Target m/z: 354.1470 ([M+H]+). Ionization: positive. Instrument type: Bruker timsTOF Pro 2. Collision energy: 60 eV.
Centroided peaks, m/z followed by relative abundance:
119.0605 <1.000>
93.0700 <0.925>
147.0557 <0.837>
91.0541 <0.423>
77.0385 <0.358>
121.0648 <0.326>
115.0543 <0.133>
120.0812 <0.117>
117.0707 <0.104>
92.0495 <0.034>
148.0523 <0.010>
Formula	C19H19N3O4
Smiles	Cc1ccccc1C(CC(=O)O)NC(=O)Cn1c(=O)[nH]c2ccccc21
